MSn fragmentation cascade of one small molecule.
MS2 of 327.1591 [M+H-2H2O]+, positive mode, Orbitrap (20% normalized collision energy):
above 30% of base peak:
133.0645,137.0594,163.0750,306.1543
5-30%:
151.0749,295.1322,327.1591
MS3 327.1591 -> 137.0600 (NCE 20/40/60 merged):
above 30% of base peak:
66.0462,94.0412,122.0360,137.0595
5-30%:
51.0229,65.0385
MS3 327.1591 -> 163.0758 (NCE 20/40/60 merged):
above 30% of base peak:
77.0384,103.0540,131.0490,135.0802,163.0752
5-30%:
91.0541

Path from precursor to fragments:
C20H23O4+ -(C12H14O2)-> C8H9O2+
C20H23O4+ -(C10H12O2)-> C10H11O2+
1. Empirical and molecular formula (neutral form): C20H26O6
2. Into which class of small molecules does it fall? Lignans, neolignans and related compounds > Dibenzylbutane lignans
3. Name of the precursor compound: Secoisolariciresinol
4. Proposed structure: COc1cc(CC(CO)C(CO)Cc2ccc(O)c(OC)c2)ccc1O
